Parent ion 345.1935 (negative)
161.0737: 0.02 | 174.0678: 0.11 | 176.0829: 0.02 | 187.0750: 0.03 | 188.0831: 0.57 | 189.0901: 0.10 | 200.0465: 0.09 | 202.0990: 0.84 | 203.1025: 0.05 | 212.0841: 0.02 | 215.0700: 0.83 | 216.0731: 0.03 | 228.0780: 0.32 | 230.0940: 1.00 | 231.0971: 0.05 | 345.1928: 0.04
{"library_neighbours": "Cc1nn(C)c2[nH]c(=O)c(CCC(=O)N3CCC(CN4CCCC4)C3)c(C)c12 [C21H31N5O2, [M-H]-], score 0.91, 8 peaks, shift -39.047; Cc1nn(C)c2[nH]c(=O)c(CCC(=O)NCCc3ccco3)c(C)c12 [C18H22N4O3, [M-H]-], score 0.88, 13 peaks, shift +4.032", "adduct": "[M-H]-", "formula": "C18H26N4O3", "fragments": "230.0940 C12H12N3O2-; 202.0990 C11H12N3O-; 188.0831 C10H10N3O-", "groups": "amide, pyridine, morpholine, pyrazole", "smiles": "Cc1nn(C)c2[nH]c(=O)c(CCC(=O)N3CC(C)OC(C)C3)c(C)c12", "instrument": "Bruker timsTOF Pro 2", "collision_energy": "40 eV", "ccs": "180.9"}
